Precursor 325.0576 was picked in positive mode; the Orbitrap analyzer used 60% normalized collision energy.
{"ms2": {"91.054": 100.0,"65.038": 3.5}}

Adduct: [M+H]+
Formula: C16H12N4S2
Diagnostic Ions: 91.054 = benzyl/tropylium
Smiles: c1ccc(CNc2nc(-c3ccc4nsnc4c3)cs2)cc1
